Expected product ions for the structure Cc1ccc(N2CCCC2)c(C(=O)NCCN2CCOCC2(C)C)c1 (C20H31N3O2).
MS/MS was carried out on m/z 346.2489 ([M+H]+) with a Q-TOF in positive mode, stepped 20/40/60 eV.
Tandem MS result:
intense [>30%] | 346.249	188.108	170.097
moderate [5-30%] | 155.073	231.150	154.066	128.062
faint [<5%] | 143.085	168.081	153.070	144.083
Collision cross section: 187.5
